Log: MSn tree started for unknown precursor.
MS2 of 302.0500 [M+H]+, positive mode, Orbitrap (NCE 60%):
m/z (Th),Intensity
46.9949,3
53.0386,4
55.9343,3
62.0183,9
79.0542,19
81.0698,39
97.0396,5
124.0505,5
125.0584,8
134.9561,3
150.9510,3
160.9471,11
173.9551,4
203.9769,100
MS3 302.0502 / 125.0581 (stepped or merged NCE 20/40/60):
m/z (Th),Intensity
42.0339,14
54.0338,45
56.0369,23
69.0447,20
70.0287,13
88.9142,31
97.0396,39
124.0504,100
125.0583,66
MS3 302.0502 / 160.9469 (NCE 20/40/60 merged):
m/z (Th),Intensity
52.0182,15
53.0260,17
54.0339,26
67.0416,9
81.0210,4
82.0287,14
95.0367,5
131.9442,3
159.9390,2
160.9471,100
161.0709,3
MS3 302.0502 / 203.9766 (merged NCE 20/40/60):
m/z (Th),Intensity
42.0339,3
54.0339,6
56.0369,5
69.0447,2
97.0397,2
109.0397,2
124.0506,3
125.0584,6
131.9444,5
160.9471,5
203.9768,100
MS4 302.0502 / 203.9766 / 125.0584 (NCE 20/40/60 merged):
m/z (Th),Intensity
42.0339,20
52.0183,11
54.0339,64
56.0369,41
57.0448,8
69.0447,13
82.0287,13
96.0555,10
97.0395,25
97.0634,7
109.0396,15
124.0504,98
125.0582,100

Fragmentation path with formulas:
C11H17BrN3O2+, minus C6H10BrO gives C5H7N3O+
C11H17BrN3O2+, minus C6H10O gives C5H7BrN3O+, minus Br gives C5H7N3O+
formula	C11H16BrN3O2
smiles	Cn1ncc(NC2CCC(O)CC2)c(Br)c1=O
